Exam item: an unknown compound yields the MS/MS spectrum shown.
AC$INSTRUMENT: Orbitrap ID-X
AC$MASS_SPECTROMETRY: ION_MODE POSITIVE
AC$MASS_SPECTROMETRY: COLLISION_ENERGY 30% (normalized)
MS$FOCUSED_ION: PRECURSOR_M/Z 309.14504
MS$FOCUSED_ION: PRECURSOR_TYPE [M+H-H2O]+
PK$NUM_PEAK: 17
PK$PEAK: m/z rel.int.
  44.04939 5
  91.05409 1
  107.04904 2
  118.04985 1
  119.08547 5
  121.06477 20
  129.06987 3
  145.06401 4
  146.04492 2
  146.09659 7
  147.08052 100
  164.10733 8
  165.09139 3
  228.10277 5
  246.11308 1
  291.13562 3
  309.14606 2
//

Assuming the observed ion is [M+H-H2O]+, M is 309.14504 + 17.0033 = 326.1483 Da.
Formula: C15H22N2O6, +1.7 ppm, RDBE 6 (one of 24 candidates at 5 ppm).
Sub-formulas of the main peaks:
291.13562 C15H19N2O4+, loss of water (H2O)
228.10277 C14H14NO2+, loss of CH7NO3
165.09139 C10H13O2+, loss of C5H8N2O3
164.10733 C10H14NO+, loss of C5H7NO4
147.08052 C10H11O+, loss of C5H10N2O4
146.09659 C10H12N+, loss of C5H9NO5
121.06477 C8H9O+, loss of C7H12N2O4
119.08547 C9H11+, loss of C6H10N2O5
44.04939 C2H6N+, loss of C13H15NO5
Substructure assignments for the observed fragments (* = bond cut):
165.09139 *C(C)C(O)C12CC1CC=CC2=O
164.10733 *NC(C)C(*)C12CC1CC=CC2=O
147.08052 *C(C)C(*)C12CC1CC=CC2=O
121.06477 *C(*)C12CC1CC=CC2=O
What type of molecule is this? Amino acids, peptides, and analogues
Result: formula C15H22N2O6, SMILES CC(NC(=O)C(N)CC(O)C(=O)O)C(O)C12CC1CC=CC2=O
